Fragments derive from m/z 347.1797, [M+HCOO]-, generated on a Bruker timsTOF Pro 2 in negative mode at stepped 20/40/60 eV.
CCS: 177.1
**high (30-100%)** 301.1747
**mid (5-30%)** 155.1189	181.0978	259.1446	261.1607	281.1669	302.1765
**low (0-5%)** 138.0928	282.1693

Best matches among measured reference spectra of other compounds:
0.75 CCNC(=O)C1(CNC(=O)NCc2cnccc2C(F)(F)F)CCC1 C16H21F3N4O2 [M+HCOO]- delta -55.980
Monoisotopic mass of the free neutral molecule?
302.1806
Possible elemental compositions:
C18H26N2S (-0.6 ppm), C17H28ClFO (+0.7 ppm), C15H24F2N2O2 (+3.0 ppm); 15 CHNOPSFCl formulas within 10 ppm
Formula:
C15H24F2N2O2
Groups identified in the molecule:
amide
Any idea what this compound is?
N-[1-(ethylcarbamoyl)cyclopentyl]-4,4-difluorocyclohexane-1-carboxamide
Structure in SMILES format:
CCNC(=O)C1(NC(=O)C2CCC(F)(F)CC2)CCCC1
